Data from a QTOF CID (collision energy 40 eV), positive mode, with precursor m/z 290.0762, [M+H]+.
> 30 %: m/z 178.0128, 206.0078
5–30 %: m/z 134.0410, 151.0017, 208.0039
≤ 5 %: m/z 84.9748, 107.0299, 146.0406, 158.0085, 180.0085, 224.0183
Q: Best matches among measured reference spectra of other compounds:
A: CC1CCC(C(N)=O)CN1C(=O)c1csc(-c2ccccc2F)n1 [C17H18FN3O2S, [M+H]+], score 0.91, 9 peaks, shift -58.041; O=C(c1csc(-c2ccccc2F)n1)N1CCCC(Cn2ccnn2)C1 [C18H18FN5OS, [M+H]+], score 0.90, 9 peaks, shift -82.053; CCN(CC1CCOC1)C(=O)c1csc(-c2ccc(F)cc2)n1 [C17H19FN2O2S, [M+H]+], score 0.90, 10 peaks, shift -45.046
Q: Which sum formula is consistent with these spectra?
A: C14H12FN3OS
Q: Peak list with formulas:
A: 206.0078 C10H5FNOS+, 178.0128 C9H5FNS+
Q: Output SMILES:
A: CN(CCC#N)C(=O)c1csc(-c2ccccc2F)n1
